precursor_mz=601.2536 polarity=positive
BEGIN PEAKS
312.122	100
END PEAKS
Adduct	[2M+Na]+
Formula	C16H19NO4
Rdbe	8
Instrument	Bruker timsTOF Pro 2
Collision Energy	20 eV
Ccs	234.2
